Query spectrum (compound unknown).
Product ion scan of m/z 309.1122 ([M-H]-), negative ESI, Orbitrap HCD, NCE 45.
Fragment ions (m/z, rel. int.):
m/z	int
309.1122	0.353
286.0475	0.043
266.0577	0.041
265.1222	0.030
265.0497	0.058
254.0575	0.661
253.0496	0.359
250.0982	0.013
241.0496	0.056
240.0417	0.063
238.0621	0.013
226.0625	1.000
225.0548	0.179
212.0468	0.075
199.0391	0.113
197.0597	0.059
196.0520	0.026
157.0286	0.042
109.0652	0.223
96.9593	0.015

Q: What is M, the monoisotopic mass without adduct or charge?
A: 310.1205
Q: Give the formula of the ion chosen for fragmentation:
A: C19H17O4-
Q: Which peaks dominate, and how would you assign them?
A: 254.0575 C15H10O4-; 253.0496 C15H9O4-; 241.0496 C14H9O4-; 240.0417 C14H8O4-; 226.0625 C14H10O3-; 225.0548 C14H9O3-; 212.0468 C13H8O3-; 197.0597 C13H9O2-
Q: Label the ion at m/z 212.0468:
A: C13H8O3-
Q: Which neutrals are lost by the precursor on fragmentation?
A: C4H8 (butene) to 253.0496; C5H8 (isoprene (C5H8)) to 241.0496
Q: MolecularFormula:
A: C19H18O4
Q: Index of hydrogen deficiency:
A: 11
Q: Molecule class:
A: 2-arylbenzofuran flavonoids
Q: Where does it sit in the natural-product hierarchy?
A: Shikimates and Phenylpropanoids > Isoflavonoids > 2-arylbenzofurans
Q: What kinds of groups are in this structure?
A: phenol; benzene ring; furan; prenyl
Q: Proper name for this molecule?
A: Moracin C
Q: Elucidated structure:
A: CC(C)=CCc1c(O)cc(-c2cc3ccc(O)cc3o2)cc1O
